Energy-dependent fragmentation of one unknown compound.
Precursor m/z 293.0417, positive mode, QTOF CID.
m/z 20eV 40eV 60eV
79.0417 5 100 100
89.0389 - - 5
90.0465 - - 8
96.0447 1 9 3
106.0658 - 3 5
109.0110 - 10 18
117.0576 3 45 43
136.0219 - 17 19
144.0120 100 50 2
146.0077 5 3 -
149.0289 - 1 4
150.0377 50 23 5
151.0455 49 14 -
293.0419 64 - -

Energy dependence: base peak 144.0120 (C5H6NO2S+) at low CE -> 79.0417 (C5H5N+) at high CE.
Ionized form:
[M+H]+
Assigned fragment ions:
151.0455 C8H9NS+, 150.0377 C8H8NS+, 144.0120 C5H6NO2S+, 136.0219 C7H6NS+, 117.0576 C8H7N+, 109.0110 C6H5S+, 79.0417 C5H5N+
Anyone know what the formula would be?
C13H12N2O2S2
Annotated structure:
c1cncc(S(=O)(=O)N2CCSc3ccccc32)c1
